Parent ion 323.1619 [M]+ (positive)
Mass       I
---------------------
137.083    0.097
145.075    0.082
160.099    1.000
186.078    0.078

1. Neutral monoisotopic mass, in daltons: 323.1634
2. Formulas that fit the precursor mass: C14H21F4N3O (+1.2 ppm), C19H21N3O2 (-2.9 ppm), C10H23FN7O2P (-3.2 ppm), C12H21N9S (-5.0 ppm); 15 CHNOPSFCl formulas within 5 ppm
3. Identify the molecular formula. C19H21N3O2
4. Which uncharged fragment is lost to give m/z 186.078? C8H11NO
5. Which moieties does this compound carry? urea; benzene ring; indole
6. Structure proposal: CCOc1ccccc1NC(=O)Nc1cn(CC)c2ccccc12
7. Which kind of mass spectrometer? Orbitrap ID-X
8. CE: NCE 30
